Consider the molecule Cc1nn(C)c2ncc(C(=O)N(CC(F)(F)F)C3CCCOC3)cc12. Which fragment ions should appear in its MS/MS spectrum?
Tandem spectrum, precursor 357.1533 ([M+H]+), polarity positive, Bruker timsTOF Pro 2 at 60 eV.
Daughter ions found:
(78.0339,0.11) [C5H4N+]  (80.0498,0.06) [C5H6N+]  (92.0500,0.07) [C6H6N+]  (105.0457,0.09)  (106.0105,0.13) [C3H2F2NO+]  (107.0611,0.08)  (119.0613,0.14)  (133.0637,0.05)  (146.0720,1.00)  (148.0875,0.24)  (164.0824,0.12)  (171.0675,0.13)  (172.0748,0.08)  (173.0819,0.04) [C9H9N4+]  (174.0673,0.38)  (176.0819,0.11) [C9H10N3O+]  (187.0989,0.04)  (273.0961,0.13) [C11H12F3N4O+]
